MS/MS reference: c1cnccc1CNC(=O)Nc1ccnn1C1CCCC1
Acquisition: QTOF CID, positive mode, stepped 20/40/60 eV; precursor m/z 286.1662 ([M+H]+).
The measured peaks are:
135.0556 / 100 | 93.0574 / 37 | 286.1667 / 25 | 152.1187 / 20 |
84.0558 / 18 | 218.1042 / 12 | 92.0496 / 7 | 107.0604 / 4 |
80.0497 / 4 | 109.0764 / 3 | 110.0351 / 2
CCS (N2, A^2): 177.7
